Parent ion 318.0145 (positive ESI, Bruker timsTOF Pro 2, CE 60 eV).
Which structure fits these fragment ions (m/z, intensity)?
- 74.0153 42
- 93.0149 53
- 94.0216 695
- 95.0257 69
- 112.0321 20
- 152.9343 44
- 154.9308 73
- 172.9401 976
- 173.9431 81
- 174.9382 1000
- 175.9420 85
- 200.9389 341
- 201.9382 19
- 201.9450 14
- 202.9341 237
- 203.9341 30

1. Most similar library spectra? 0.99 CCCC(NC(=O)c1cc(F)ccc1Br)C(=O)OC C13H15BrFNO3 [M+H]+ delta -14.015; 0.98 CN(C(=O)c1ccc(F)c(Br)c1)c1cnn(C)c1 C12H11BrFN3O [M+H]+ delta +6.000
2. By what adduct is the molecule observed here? [M+H]+
3. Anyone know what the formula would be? C12H13BrFNO3
4. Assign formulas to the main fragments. 94.0216 C6H3F+; 74.0153 C6H2+
5. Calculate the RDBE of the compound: 6
6. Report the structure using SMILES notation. CCC(NC(=O)c1ccc(F)c(Br)c1)C(=O)OC
7. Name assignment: methyl 2-[(3-bromo-4-fluorophenyl)formamido]butanoate
